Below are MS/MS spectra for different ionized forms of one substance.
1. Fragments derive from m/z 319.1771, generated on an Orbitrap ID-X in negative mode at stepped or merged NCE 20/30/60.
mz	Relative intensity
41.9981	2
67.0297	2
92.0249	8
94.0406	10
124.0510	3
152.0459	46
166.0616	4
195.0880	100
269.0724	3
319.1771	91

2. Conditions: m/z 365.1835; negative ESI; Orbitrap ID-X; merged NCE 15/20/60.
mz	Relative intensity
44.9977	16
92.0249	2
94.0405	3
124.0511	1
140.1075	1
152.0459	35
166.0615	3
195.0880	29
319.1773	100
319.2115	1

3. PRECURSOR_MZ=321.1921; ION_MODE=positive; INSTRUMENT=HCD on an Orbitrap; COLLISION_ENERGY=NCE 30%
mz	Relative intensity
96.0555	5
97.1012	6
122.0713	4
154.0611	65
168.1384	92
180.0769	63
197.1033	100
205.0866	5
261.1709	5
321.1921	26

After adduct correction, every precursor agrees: 320.1844 from 319.1771 as [M-H]-; 320.1853 from 365.1835 as [M+HCOO]-; 320.1848 from 321.1921 as [M+H]+.
- Which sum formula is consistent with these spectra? C16H24N4O3
- What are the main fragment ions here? from the [M-H]- precursor, 195.0880 C8H11N4O2-; 166.0616 C7H8N3O2-; 152.0459 C6H6N3O2-; 94.0406 C4H4N3-; 92.0249 C4H2N3-
- SMILES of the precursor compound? COC(=O)c1nccc(NCCNC(=O)CC2CCCCC2)n1
